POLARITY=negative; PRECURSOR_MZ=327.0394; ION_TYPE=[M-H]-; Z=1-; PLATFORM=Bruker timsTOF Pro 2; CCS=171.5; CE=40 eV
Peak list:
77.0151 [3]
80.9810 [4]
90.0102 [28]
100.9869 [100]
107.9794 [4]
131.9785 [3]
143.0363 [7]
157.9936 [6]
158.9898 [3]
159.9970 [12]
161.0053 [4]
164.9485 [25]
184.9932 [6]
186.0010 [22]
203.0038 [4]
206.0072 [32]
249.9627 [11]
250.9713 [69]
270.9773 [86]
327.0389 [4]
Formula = C12H13FN4O2S2
Smiles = CC(C)(C)n1cc(C#N)c(NS(=O)(=O)c2sccc2F)n1
